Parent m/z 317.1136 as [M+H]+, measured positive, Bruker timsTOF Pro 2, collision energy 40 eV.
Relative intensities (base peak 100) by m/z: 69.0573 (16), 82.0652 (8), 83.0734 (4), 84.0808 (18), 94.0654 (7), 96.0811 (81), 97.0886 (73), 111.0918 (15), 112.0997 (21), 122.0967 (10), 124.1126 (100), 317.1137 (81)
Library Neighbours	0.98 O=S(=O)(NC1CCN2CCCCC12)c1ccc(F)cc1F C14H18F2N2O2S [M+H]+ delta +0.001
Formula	C14H18F2N2O2S
Groups	tertiary amine; sulfonamide; benzene ring; piperidine; pyrrolidine; aryl fluoride
Smiles	O=S(=O)(NC1CCN2CCCCC12)c1cc(F)cc(F)c1
